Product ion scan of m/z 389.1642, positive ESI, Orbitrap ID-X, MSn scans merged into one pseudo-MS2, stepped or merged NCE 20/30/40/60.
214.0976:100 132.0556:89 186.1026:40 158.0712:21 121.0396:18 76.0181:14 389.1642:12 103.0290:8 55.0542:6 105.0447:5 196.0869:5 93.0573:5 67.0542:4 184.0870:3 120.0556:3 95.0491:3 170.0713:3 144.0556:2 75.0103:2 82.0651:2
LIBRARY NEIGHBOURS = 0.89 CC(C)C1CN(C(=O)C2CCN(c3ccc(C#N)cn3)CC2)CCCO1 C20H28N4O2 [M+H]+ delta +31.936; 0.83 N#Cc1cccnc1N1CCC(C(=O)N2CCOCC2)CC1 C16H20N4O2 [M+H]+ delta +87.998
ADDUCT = [M+H]+
CANDIDATE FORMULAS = C19H24N4O3S (0.0 ppm), C13H25N8O2PS (+2.7 ppm), C14H19F3N8O2 (-3.6 ppm), C21H25ClN2O3 (+4.0 ppm), C16H22F6N2O2 (-4.2 ppm); 54 CHNOPSFCl formulas within 5 ppm
FORMULA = C19H24N4O3S
FRAGMENTS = 214.0976 C12H12N3O+; 186.1026 C11H12N3+; 132.0556 C7H6N3+
SMILES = N#Cc1ccc(N2CCC(C(=O)N(C3CC3)C3CCS(=O)(=O)C3)CC2)nc1
